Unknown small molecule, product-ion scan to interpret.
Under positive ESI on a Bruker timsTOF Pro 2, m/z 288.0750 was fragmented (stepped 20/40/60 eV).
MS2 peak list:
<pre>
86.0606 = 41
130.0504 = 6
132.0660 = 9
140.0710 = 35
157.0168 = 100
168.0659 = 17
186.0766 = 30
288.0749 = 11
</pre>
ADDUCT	[M+H]+
FORMULA	C11H14ClN3O4
SMILES	O=C(O)C1COCCN1C(=O)CCn1cc(Cl)cn1
